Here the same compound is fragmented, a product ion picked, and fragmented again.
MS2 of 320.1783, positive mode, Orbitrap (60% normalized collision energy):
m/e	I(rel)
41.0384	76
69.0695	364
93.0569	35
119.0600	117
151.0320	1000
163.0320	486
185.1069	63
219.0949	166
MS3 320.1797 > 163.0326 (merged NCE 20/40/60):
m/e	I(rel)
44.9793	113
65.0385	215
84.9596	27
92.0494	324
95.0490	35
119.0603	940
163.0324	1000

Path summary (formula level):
C17H26N3OS+ -(C9H19NO)-> C8H7N2S+
Which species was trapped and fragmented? [M+H]+
Molecular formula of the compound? C17H25N3OS
Identify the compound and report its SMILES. CCCCC(=O)NC(=S)Nc1ccccc1N1CCCCC1
